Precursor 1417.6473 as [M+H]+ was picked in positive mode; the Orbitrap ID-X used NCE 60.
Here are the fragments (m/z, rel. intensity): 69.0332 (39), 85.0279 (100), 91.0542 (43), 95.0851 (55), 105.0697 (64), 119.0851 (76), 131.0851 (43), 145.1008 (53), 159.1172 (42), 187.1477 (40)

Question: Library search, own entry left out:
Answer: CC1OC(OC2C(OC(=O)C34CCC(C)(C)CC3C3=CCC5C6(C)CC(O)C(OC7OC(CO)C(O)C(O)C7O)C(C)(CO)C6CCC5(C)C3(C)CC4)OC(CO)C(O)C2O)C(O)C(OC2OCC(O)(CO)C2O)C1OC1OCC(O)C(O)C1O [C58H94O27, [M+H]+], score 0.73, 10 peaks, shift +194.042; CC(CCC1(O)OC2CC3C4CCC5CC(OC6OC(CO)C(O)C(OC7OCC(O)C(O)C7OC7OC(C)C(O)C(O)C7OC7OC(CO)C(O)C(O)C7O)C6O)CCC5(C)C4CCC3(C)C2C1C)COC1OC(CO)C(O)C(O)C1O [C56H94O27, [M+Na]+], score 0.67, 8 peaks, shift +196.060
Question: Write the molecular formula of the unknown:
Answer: C64H104O34
Question: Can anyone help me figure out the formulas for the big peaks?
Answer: 85.0279 C4H5O2+, 69.0332 C4H5O+
Question: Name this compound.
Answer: Deapi-platycoside E
Question: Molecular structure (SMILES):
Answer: CC1OC(OC2C(OC(=O)C34CCC(C)(C)CC3C3=CCC5C6(C)CC(O)C(OC7OC(COC8OC(COC9OC(CO)C(O)C(O)C9O)C(O)C(O)C8O)C(O)C(O)C7O)C(CO)(CO)C6CCC5(C)C3(C)CC4O)OCC(O)C2O)C(O)C(O)C1OC1OCC(O)C(O)C1O
Question: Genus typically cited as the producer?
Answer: Platycodon
